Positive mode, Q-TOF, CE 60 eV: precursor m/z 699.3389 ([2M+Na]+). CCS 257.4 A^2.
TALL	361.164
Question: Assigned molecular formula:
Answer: C19H22N4O2
